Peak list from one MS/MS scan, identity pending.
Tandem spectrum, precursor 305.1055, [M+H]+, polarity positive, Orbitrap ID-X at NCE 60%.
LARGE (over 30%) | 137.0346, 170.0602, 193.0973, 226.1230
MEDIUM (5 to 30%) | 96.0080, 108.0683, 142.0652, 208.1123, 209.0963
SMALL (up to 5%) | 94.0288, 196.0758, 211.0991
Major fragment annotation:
226.1230 C15H16NO+; 209.0963 C15H13O+; 208.1123 C15H14N+; 193.0973 C10H13N2O2+; 170.0602 C11H8NO+; 137.0346 C6H5N2O2+; 108.0683 C6H8N2+; 96.0080 C4H2NO2+
If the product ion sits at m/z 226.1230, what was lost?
CH2ClNO
Composition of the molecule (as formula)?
C16H17ClN2O2
What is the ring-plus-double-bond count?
9
Structure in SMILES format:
CC1(C)CC(=O)C2=C(C1)NC(=O)NC2c1ccccc1Cl
What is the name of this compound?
4-(2-chlorophenyl)-7,7-dimethyl-4,6,7,8-tetrahydroquinazoline-2,5(1H,3H)-dione
